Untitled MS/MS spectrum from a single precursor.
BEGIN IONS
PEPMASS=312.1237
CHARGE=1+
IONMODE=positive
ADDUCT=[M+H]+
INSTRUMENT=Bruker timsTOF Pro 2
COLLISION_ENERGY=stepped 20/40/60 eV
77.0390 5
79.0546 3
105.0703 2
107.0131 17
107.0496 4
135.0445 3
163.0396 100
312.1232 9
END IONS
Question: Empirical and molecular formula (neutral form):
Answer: C18H17NO4
Question: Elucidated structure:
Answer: C(NC(=O)c1cccc2c1OCCO2)C1Cc2ccccc2O1
Question: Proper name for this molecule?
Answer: N-[(2,3-dihydro-1-benzofuran-2-yl)methyl]-2,3-dihydro-1,4-benzodioxine-5-carboxamide
